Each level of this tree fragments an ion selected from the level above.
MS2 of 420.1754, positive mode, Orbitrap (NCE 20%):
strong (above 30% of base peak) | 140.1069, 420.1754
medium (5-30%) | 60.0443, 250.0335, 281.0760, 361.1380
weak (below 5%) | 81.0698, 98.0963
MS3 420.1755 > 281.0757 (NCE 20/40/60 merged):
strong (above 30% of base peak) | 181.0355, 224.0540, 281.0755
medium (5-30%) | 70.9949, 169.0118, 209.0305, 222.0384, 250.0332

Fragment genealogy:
C21H27FN3O3S+ -(C8H13NO)-> C13H14FN2O2S+
Adduct	[M+H]+
Formula	C21H26FN3O3S
Smiles	COc1ccc(-c2nc(C)c(C(=O)N(C)C3CCC(NC(C)=O)CC3)s2)c(F)c1
